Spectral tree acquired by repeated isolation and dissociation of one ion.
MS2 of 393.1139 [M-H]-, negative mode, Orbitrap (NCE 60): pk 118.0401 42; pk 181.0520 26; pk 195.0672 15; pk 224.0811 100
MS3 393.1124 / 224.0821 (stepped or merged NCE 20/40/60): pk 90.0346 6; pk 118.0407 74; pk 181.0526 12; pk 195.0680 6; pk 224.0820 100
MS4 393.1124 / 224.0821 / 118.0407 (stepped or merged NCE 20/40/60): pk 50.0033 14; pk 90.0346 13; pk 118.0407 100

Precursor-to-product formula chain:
C19H17N6O2S-, minus C6H7N3OS gives C13H10N3O-, minus C7H6O gives C6H4N3-
Neutral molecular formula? C19H18N6O2S
Give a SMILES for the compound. CCc1nnc(NC(=O)COc2ccc(C)cc2-n2nc3ccccc3n2)s1
